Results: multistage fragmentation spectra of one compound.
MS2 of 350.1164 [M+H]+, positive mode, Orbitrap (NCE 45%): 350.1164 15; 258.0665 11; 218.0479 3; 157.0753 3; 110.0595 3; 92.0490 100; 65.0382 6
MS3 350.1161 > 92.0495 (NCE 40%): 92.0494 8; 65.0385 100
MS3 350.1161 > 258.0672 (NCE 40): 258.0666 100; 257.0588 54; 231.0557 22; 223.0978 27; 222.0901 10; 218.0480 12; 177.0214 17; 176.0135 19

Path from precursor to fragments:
C19H17ClN5+ -(C13H11ClN4)-> C6H6N+
C19H17ClN5+ -(C6H6N)-> C13H11ClN4+
formula: C19H16ClN5
smiles: Cc1cc(NCc2cccnc2)n2ncc(-c3ccc(Cl)cc3)c2n1
